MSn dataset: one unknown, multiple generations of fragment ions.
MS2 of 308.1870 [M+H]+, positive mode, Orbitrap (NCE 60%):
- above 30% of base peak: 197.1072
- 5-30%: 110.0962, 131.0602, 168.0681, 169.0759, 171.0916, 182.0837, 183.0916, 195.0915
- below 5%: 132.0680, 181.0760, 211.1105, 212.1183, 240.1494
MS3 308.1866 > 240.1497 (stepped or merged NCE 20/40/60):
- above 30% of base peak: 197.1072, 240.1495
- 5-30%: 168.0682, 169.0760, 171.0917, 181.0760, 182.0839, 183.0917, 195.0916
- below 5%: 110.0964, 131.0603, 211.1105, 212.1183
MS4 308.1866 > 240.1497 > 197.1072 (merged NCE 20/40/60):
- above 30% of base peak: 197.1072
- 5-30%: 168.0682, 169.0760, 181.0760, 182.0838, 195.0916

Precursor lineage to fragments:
C18H22N5+ -(C3H4N2)-> C15H18N3+ -(C2H5N)-> C13H13N2+
- Which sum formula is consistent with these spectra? C18H21N5
- Proposed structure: c1ccc2ccc(C3CCN(CCn4cccn4)CC3)nc2n1
